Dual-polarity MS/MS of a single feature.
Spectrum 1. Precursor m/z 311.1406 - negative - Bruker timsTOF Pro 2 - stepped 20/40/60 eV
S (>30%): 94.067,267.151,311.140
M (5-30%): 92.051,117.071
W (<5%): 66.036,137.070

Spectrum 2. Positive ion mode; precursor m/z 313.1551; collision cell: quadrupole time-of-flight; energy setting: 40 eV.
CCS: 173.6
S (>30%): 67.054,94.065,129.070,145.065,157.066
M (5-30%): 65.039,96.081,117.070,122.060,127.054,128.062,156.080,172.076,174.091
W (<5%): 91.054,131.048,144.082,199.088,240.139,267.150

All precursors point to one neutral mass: 312.1479 from 311.1406 as [M-H]-, 312.1478 from 313.1551 as [M+H]+.
FORMULA: C18H20N2O3
FRAGMENTS: from the [M-H]- precursor, 267.151 C17H19N2O-, 117.071 C9H9-, 94.067 C6H8N-, 92.051 C6H6N-
SMILES: N#CC1(C(=O)N2CC(C(=O)O)C(c3ccccc3)C2)CCCC1
